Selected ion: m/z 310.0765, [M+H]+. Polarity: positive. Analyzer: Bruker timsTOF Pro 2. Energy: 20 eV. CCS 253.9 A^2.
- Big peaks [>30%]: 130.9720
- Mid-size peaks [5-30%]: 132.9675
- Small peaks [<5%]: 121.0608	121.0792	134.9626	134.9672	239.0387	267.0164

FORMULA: C14H16ClN3OS
SMILES: CCN(Cc1ccc(Cl)s1)C(=O)c1cc(C2CC2)[nH]n1
